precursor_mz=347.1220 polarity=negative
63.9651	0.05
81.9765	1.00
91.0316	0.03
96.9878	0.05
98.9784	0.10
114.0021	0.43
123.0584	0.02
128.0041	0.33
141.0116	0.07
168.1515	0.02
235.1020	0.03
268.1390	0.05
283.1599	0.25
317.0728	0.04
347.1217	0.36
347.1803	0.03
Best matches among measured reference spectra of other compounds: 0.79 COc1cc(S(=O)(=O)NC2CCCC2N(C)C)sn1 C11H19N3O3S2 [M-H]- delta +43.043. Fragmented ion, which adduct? [M-H]-. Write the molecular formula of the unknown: C13H24N4O3S2. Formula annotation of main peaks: 317.0728 C11H17N4O3S2-, 128.0041 C4H4N2OS-, 114.0021 C4H4NOS-, 98.9784 C3HNOS-, 81.9765 C3NS-. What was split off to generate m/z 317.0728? C2H6. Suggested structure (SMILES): COc1cc(S(=O)(=O)NC(C)CCN2CCN(C)CC2)sn1. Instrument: Bruker timsTOF Pro 2. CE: 40 eV. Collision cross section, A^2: 181.8.
